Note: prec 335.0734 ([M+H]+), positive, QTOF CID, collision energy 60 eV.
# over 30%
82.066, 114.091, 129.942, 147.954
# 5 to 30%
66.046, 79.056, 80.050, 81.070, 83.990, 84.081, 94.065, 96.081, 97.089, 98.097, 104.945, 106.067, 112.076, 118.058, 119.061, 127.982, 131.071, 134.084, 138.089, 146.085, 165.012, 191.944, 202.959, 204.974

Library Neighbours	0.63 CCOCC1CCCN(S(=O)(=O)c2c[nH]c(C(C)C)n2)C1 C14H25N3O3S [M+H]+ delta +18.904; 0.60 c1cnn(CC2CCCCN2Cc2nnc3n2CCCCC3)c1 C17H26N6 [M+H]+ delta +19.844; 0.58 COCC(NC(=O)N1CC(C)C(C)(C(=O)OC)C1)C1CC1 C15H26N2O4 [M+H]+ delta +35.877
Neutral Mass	334.0657
Candidate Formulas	C12H18N2O5S2 (+1.2 ppm), C11H19N4O2PS2 (-7.7 ppm), C8H20ClN4O4PS (+8.9 ppm), C11H17ClF2O7 (+9.1 ppm), C11H11N8O3P (-9.1 ppm); 104 CHNOPSFCl formulas within 10 ppm
Formula	C12H18N2O5S2
Smiles	CCOCC1CCCN(S(=O)(=O)c2csnc2C(=O)O)C1
Name	4-{[3-(ethoxymethyl)piperidin-1-yl]sulfonyl}-1,2-thiazole-3-carboxylic acid
